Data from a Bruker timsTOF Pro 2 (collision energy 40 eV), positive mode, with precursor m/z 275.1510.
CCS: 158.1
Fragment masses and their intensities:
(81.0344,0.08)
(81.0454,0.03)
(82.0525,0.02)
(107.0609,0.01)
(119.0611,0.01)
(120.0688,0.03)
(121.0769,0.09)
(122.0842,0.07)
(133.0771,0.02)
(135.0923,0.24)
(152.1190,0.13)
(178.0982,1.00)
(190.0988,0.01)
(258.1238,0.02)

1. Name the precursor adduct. [M+H]+
2. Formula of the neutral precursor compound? C14H18N4O2
3. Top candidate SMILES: O=C(NCc1ccoc1)NCC1CCn2ccnc2C1
